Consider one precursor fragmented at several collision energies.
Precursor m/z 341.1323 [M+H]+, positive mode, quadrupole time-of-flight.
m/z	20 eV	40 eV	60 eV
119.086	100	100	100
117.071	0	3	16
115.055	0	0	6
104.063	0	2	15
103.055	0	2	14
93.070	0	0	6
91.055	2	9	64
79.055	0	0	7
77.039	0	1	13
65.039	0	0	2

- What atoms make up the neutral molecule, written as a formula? C19H20N2O2S
- Can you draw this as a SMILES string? COc1ccc(Cc2nnc(SCc3cc(C)ccc3C)o2)cc1
